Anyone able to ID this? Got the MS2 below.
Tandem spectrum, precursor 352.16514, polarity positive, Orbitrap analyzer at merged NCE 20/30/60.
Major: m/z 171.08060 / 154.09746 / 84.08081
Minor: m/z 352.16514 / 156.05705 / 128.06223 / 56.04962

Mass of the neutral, [M+H]+ basis: 352.16514 - 1.0073 = 351.1579 Da
Considering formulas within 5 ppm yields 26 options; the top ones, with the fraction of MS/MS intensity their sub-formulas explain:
C10H19F2N9O3 -0.1 ppm, 100%
C15H22ClN7O +1.2 ppm, 100%
C20H21N3O3 -1.2 ppm, 100%
C14H22N7O2P +1.7 ppm, 100%
C13H21N9OS -3.2 ppm, 100%
Tie-break: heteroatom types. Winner C20H21N3O3 (-1.2 ppm, RDBE 12); runner-up C10H19F2N9O3 needs more element kinds.
Top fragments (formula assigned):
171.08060 C12H11O+, loss of C8H11N3O2
156.05705 C11H8O+, loss of C9H14N3O2
154.09746 C7H12N3O+, loss of C13H10O2
128.06223 C10H8+, loss of C10H14N3O3
84.08081 C5H10N+, loss of C15H12N2O3; tetrahydropyridinium (piperidine type)
Spectrum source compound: COc1ccc2cccc(CC(=O)N3CCCCC3c3ncon3)c2c1, C20H21N3O3.
